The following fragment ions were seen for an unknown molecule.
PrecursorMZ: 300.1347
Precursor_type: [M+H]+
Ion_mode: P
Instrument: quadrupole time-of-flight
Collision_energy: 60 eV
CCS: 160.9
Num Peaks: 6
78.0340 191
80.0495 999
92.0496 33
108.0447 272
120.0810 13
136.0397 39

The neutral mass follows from [M+H]+ as 300.1347 - 1.0073 = 299.1274 Da.
Elemental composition C16H17N3O3 (+1.4 ppm, RDBE 10), picked from 32 formulas within 10 ppm.
Explaining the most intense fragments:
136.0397 C7H6NO2+, loss of C9H12N2O
108.0447 C6H6NO+, loss of C10H12N2O2
92.0496 C6H6N+, loss of C10H12N2O3
80.0495 C5H6N+, loss of C11H12N2O3
78.0340 C5H4N+, loss of C11H14N2O3
Fragment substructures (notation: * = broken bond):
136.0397 *C(=O)Cn1ccccc1=O
108.0447 *Cn1ccccc1=O
92.0496 *C(*)c1cccnc1
80.0495 *c1cccnc1
The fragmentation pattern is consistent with O=C(Cn1ccccc1=O)NC1CCOC1c1cccnc1, formula C16H17N3O3.
